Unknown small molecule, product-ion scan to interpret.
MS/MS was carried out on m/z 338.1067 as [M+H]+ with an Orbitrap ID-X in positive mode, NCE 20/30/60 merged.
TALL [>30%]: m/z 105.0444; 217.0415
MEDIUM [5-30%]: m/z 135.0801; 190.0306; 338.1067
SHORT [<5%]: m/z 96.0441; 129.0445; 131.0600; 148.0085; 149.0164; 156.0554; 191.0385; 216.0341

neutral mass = 337.0997
precursor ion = C17H16N5OS+
fragments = 217.0415 C9H7N5S+; 135.0801 C9H11O+
formula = C17H15N5OS
rdbe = 13
groups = benzene ring; pyridine
smiles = Cc1cccc(C)c1OCc1nn2c(-c3ccccn3)nnc2s1
name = 2,6-dimethylphenyl [3-(2-pyridinyl)[1,2,4]triazolo[3,4-b][1,3,4]thiadiazol-6-yl]methyl ether
